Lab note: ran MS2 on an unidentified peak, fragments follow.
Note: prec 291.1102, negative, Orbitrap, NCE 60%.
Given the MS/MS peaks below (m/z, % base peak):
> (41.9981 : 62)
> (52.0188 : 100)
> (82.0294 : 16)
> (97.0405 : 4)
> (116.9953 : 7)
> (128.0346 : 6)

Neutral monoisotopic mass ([M-H]-): 291.1102 + 1.0073 = 292.1175 Da
At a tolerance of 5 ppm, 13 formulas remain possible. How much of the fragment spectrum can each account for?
C13H16N4O4 +1.1 ppm, 96%
C11H18F2N4OS +1.8 ppm, 96%
C10H17FN4O5 -2.8 ppm, 96%
C8H17ClN8O2 +4.0 ppm, 96%
C11H21N2O5P -4.6 ppm, 97%
Candidate C13H16N4O4 preferred (+1.1 ppm, RDBE 8); candidates such as C11H21N2O5P achieve the same coverage only with more heteroatom kinds.
Fragment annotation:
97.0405 C4H5N2O-, loss of C9H10N2O3
82.0294 C4H4NO-, loss of C9H11N3O3
52.0188 C3H2N-, loss of C10H13N3O4
41.9981 CNO-, loss of C12H15N3O3; cyanate
Bond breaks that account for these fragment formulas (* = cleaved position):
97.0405 *c1ccc(=O)n(*)n1
Spectrum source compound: CCCn1nc(C(=O)NC2CCC(=O)NC2=O)ccc1=O, C13H16N4O4.
